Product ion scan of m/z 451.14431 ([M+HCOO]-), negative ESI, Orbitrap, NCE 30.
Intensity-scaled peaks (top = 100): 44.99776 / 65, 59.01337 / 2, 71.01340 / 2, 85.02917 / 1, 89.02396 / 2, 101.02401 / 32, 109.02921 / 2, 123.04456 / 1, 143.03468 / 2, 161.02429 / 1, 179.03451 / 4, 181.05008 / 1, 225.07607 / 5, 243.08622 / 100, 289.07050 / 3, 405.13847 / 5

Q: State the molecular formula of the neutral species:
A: C17H26O11
Q: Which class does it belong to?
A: Terpene glycosides
Q: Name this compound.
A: Shanzhiside methyl ester
Q: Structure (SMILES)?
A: COC(=O)C1=COC(OC2OC(CO)C(O)C(O)C2O)C2C1C(O)CC2(C)O
Q: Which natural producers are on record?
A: Barleria lupulina, Lamium amplexicaule and 36 more
